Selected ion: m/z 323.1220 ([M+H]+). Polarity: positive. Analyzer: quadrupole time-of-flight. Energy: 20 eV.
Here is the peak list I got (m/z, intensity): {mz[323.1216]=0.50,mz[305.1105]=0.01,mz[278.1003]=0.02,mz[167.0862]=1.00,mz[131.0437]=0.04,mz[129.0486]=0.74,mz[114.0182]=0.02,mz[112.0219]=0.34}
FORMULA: C19H18N2OS
SMILES: N(Cc1nc(C)cs1)C(=O)C(c1ccccc1)c1ccccc1
